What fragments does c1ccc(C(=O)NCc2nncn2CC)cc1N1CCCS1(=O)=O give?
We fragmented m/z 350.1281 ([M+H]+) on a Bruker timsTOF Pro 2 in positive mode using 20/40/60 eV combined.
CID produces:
104.0499: 36
105.0703: 9
110.0719: 9
117.0578: 14
132.0811: 9
196.0434: 17
224.0383: 99
350.1290: 100
Collision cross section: 184.0
